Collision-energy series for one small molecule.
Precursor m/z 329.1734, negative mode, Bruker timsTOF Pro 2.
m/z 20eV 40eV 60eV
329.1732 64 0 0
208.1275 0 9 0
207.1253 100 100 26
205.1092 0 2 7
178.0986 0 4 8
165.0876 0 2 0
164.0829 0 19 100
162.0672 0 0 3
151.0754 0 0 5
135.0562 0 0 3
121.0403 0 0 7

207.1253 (C10H15N4O-) rules the low-energy spectrum, and 164.0829 (C8H10N3O-) rules the high-energy one.
Adduct	[M-H]-
Formula	C16H22N6O2
Smiles	n1c(C2CCN(C(=O)Cc3cnn(C)c3)C2)cc(O)nc1N(C)C
